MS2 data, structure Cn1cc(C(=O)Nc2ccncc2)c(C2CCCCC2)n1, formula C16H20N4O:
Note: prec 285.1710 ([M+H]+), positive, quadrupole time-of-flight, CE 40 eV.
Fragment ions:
173.1079 100 C11H13N2+
123.0559 42 C6H7N2O+
191.1186 40 C11H15N2O+
132.0780 14
163.1234 13 C10H15N2+
95.0613 12 C5H7N2+
145.0767 9 C9H9N2+
149.0717 8 C8H9N2O+
133.0783 8 C8H9N2+
158.0847 7 C10H10N2+
147.0928 6 C9H11N2+
149.1080 4 C9H13N2+
